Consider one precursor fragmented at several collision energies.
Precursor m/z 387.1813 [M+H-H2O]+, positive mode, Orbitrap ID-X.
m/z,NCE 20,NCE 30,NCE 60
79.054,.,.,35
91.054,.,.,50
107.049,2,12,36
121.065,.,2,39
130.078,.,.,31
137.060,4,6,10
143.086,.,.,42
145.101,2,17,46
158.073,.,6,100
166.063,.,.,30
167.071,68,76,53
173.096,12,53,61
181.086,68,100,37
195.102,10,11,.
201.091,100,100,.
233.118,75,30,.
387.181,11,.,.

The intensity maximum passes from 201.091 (C13H13O2+) at low energy to 158.073 (C11H10O+) at high energy.
FRAGMENTS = 233.118 C14H17O3+, 201.091 C13H13O2+, 195.102 C11H15O3+, 181.086 C10H13O3+, 173.096 C12H13O+, 167.071 C9H11O3+, 166.063 C9H10O3+, 158.073 C11H10O+
FORMULA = C22H28O7
SMILES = COc1cc(C2OC(c3cc(OC)c(O)c(OC)c3)C(C)C2C)cc(OC)c1O
NAME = Fragransin B2
